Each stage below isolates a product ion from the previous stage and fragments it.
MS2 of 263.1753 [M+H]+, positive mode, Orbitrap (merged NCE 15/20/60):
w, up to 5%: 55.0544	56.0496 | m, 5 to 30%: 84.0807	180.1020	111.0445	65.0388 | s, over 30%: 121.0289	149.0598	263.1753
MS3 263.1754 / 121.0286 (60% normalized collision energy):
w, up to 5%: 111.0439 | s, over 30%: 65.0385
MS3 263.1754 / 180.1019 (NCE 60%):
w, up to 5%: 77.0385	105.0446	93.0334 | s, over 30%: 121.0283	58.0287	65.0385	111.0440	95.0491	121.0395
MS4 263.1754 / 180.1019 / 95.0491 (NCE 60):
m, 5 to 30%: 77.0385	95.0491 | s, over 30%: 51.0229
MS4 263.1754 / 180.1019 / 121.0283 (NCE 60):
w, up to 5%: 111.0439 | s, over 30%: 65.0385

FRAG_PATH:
C15H23N2O2+, minus C8H18N2 gives C7H5O2+
C15H23N2O2+, minus C5H9N gives C10H14NO2+, minus C4H7NO gives C6H7O+
C15H23N2O2+, minus C5H9N gives C10H14NO2+, minus C3H9N gives C7H5O2+
What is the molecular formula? C15H22N2O2. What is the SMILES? CCOc1ccc(C(=O)N(C)C2CCNCC2)cc1.
